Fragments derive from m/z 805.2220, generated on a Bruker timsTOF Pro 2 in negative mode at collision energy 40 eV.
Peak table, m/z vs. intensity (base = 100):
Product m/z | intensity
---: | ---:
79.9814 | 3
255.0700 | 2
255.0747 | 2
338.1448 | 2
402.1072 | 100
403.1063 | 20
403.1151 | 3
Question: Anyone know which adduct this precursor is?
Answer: [2M-H]-
Question: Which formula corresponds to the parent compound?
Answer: C18H21N5O2S2
Question: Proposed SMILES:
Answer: c1ccncc1-c1nc(N2CCC(S(N)(=O)=O)CC2)c2c(C)c(C)sc2n1
Question: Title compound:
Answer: 1-[5,6-dimethyl-2-(pyridin-3-yl)thieno[2,3-d]pyrimidin-4-yl]piperidine-4-sulfonamide
